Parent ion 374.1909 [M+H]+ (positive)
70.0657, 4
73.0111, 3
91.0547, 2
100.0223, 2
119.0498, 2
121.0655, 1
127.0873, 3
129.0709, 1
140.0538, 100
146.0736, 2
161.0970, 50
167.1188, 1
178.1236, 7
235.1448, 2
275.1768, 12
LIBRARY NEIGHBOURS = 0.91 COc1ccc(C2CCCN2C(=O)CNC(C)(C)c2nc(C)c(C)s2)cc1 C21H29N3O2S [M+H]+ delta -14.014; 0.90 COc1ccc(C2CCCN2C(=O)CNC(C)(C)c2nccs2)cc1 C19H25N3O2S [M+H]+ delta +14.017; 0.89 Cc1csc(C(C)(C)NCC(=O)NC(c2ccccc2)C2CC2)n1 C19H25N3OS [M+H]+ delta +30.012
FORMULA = C20H27N3O2S
GROUPS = amide; methoxy; secondary amine; benzene ring; pyrrolidine; thiazole
NAME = 1-[2-(4-methoxyphenyl)pyrrolidin-1-yl]-2-{[2-(5-methyl-1,3-thiazol-2-yl)propan-2-yl]amino}ethan-1-one
SMILES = COc1ccc(C2CCCN2C(=O)CNC(C)(C)c2ncc(C)s2)cc1
INSTRUMENT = Bruker timsTOF Pro 2
COLLISION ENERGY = 40 eV
CCS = 188.7
